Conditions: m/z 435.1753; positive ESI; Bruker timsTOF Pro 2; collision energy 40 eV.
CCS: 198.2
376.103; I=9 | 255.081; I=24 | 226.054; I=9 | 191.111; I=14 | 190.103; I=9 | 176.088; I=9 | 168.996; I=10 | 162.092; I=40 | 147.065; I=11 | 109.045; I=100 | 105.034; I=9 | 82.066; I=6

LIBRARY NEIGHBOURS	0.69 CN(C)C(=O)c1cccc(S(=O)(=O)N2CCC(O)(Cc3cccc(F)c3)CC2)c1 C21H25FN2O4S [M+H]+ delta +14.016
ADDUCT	[M+H]+
CANDIDATE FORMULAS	C22H27FN2O4S (+1.1 ppm), C16H31N6O2PS2 (-1.7 ppm), C19H23FN6O5 (-7.8 ppm), C18H29F2N4O2PS (-8.4 ppm); 194 CHNOPSFCl formulas within 10 ppm
FORMULA	C22H27FN2O4S
FRAGMENTS	376.103 C19H19FNO4S+; 190.103 C12H13FN+; 176.088 C11H11FN+; 168.996 C7H5O3S+; 109.045 C7H6F+; 82.066 C5H8N+
SMILES	CCN(C)C(=O)c1cccc(S(=O)(=O)N2CCC(CO)(Cc3ccc(F)cc3)C2)c1
